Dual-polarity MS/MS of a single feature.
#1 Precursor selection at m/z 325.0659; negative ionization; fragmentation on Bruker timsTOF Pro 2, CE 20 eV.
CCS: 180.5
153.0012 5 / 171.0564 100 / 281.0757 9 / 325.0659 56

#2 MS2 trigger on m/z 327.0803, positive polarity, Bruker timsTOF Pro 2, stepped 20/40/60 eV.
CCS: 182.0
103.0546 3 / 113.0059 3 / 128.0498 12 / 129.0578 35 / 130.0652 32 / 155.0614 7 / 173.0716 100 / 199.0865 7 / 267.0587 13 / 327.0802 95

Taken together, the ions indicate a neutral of 326.0732 from 325.0659 as [M-H]-; 326.0730 from 327.0803 as [M+H]+.
Q: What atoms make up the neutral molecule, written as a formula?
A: C17H14N2O3S
Q: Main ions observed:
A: from the [M+H]+ precursor, 267.0587 C15H11N2OS+; 173.0716 C10H9N2O+; 130.0652 C9H8N+; 129.0578 C9H7N+; 128.0498 C9H6N+
Q: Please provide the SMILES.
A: c1csc(C(CC(=O)O)NC(=O)c2ccc3ncccc3c2)c1
